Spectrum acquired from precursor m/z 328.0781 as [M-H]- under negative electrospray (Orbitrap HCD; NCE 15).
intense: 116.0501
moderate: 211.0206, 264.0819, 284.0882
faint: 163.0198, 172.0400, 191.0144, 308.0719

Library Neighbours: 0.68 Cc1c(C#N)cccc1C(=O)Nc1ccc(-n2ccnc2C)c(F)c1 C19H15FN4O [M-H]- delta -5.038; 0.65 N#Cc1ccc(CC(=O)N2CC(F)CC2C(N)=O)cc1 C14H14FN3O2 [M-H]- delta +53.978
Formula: C18H13F2NO3
Fragments: 308.0719 C18H11FNO3-; 284.0882 C17H12F2NO-; 264.0819 C17H11FNO-; 116.0501 C8H6N-
Neutral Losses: FH (hydrogen fluoride) to 308.0719; CO2 (carbon dioxide) to 284.0882
Smiles: O=C(CC(C(=O)O)c1c[nH]c2ccccc12)c1ccc(F)cc1F
Name: Mitochonic acid 5
